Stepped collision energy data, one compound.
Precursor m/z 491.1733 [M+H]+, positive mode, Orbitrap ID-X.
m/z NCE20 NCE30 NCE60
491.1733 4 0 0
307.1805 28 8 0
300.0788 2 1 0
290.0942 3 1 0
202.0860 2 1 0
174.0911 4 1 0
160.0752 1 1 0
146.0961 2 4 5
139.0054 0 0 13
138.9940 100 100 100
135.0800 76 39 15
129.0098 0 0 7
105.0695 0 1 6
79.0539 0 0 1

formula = C28H27ClN2O4
smiles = CCc1ccc(N2C(=O)CC(N(CCc3ccc(OC)cc3)C(=O)c3ccc(Cl)cc3)C2=O)cc1
